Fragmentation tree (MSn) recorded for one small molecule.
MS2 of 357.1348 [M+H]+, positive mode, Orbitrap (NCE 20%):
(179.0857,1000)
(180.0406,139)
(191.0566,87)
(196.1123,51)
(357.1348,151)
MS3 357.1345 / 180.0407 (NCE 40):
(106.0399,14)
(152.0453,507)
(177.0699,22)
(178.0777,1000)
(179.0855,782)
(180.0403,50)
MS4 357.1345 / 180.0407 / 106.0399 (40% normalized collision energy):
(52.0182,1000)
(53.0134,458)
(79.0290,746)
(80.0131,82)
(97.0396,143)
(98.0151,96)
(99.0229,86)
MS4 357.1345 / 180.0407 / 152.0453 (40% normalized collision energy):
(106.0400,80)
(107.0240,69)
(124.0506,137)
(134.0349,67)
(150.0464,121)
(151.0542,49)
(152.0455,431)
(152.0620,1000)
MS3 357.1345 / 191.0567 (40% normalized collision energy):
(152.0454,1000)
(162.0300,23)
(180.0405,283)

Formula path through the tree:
C21H17N4O2+, minus C13H10 gives C8H7N4O2+
Q: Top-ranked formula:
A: C21H16N4O2
Q: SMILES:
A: c1cc(C(=O)N2Cc3ccccc3-c3ccccc3C2)nc2[nH]c(=O)[nH]c12
